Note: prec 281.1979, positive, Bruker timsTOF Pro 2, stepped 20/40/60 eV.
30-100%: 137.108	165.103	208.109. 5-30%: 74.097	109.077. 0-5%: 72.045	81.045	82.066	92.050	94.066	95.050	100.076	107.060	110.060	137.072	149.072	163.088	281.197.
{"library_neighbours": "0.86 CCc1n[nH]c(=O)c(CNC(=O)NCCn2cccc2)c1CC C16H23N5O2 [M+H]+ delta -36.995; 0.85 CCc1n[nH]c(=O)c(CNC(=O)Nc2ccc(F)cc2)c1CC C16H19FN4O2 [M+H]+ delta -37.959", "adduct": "[M+H]+", "candidate_formulas": "C14H24N4O2 (+2.5 ppm), C13H29ClN2O2 (-4.0 ppm), C13H28O6 (+7.3 ppm), C11H28N4O2S (-9.5 ppm); 7 CHNOPSFCl formulas within 10 ppm", "formula": "C14H24N4O2", "fragments": "208.109 C10H14N3O2+; 165.103 C9H13N2O+; 137.108 C8H13N2+", "neutral_losses": "C4H11N (diethylamine) to 208.109", "rdbe": "5", "name": "1-[(5,6-diethyl-3-oxo-2,3-dihydropyridazin-4-yl)methyl]-3,3-diethylurea", "smiles": "CCc1n[nH]c(=O)c(CNC(=O)N(CC)CC)c1CC"}
